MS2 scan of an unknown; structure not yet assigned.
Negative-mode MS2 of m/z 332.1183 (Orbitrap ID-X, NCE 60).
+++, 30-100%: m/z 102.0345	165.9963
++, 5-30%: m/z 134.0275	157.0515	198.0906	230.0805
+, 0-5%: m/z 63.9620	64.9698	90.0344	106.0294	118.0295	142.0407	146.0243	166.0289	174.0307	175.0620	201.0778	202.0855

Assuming [M-H]-, subtracting the adduct gives 332.1183 + 1.0073 = 333.1256 Da for the neutral.
Neutral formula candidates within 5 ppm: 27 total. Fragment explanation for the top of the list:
C15H19N5O2S -1.1 ppm, 100%
C14H23NO6S +2.9 ppm, 78%
C12H20FN5O3S -4.5 ppm, 92%
C15H19N5O2S is favoured by the fragmentation data (-1.1 ppm; RDBE 9).
With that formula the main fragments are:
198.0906 C11H10N4-, loss of C4H8NO2S
165.9963 C7H4NO2S-, loss of C8H14N4
157.0515 C8H5N4-, loss of C7H13NO2S
134.0275 C4H8NO2S-, loss of C11H10N4
63.9620 O2S-, loss of C15H18N5
Interpreted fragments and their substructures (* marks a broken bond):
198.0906 *c1cccc(-c2nc(NCC=C)n[nH]2)c1
157.0515 *Nc1n[nH]c(-c2cccc(*)c2)n1
134.0275 *S(=O)(=O)N1CCCC1
Everything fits C=CCNc1n[nH]c(-c2cccc(S(=O)(=O)N3CCCC3)c2)n1, a C15H19N5O2S molecule.
Isomeric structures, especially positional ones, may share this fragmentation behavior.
